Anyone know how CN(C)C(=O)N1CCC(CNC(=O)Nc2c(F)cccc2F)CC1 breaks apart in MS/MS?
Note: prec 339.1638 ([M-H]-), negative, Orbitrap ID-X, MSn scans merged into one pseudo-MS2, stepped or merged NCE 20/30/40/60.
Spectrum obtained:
x = { 50.0035, 88.0193, 108.0255, 128.0316, 150.0233, 319.1574, 339.1645 };
RelativeIntensity = { 2, 37, 7, 100, 8, 9, 7 };
assignment = ["C3N-", "C6H2N-", "C6H3FN-", "C6H4F2N-", "C7H3FN2O-", "C16H20FN4O2-", "C16H21F2N4O2-"]
